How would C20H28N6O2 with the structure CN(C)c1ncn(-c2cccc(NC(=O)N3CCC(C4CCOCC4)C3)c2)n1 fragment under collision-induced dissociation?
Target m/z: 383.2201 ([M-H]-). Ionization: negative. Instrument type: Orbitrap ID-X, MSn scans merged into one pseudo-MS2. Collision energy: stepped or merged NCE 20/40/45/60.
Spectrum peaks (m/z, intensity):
+++ [over 30%]:
158.0357
++ [5 to 30%]:
41.9983; 65.0144; 115.0302; 156.0329; 383.2199
+ [up to 5%]:
64.0192; 202.1097; 228.0884
